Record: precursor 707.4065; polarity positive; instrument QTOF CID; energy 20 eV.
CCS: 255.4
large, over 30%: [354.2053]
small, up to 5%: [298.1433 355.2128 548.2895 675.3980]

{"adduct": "[2M+H]+", "neutral_mass": "353.1991", "formula": "C22H27NO3", "precursor_ion": "C44H55N2O6+", "fragments": "354.2053 C22H28NO3+, 298.1433 C18H20NO3+", "name": "N-(5-tert-butyl-2-hydroxyphenyl)-3-(oxan-3-yl)benzamide", "smiles": "CC(C)(C)c1ccc(O)c(NC(=O)c2cccc(C3CCCOC3)c2)c1"}
